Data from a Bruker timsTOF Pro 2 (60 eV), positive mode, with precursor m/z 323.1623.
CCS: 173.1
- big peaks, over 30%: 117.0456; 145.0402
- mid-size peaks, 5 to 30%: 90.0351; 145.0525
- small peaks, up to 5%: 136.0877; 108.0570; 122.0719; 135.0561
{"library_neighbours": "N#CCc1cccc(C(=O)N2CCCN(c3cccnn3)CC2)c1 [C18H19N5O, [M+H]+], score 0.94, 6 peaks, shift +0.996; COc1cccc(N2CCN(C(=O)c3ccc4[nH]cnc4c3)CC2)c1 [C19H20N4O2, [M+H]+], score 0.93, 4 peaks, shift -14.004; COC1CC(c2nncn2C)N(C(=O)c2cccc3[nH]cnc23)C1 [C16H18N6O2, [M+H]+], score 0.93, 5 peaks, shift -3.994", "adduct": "[M+H]+", "candidate_formulas": "C11H23ClF4N4 (+0.9 ppm), C14H27O6P (+1.5 ppm), C17H18N6O (+2.5 ppm), C13H26N2O5S (-3.8 ppm); 39 CHNOPSFCl formulas within 10 ppm", "formula": "C17H18N6O", "groups": "amide, benzene ring, imidazole", "smiles": "O=C(c1ccc2[nH]cnc2c1)N1CCCN(c2cccnn2)CC1"}
